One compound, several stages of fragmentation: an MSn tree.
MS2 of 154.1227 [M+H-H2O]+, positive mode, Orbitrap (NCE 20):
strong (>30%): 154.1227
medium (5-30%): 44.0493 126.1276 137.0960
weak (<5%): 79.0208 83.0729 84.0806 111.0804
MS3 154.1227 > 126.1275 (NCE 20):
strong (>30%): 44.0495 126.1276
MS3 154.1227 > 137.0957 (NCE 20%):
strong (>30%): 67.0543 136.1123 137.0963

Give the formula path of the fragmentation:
C9H16NO+ -(CO)-> C8H16N+
C9H16NO+ -(H3N)-> C9H13O+
Assigned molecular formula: C9H17NO2
Structure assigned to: 2-methyl-2-(piperidin-3-yl)propanoic acid
What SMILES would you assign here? CC(C)(C(=O)O)C1CCCNC1
